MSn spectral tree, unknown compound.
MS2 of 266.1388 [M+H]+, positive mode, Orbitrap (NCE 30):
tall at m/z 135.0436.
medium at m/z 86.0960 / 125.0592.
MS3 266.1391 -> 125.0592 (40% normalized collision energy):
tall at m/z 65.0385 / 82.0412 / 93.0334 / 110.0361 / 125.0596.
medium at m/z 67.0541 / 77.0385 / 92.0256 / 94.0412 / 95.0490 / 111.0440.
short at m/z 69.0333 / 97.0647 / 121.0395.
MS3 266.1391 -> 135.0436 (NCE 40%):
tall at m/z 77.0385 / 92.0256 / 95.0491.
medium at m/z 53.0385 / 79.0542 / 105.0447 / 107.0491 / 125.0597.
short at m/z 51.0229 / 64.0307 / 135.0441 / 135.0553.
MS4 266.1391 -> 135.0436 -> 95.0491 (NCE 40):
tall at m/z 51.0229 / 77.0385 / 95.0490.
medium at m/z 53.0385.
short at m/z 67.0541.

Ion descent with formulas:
C14H20NO4+ -(C7H11NO2)-> C7H9O2+
C14H20NO4+ -(C6H13NO2)-> C8H7O2+ -(C2O)-> C6H7O+
1. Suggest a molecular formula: C14H19NO4
2. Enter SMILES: COc1cccc(C(=O)NC(CC(C)C)C(=O)O)c1
3. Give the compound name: N-(3-methoxybenzoyl)leucine
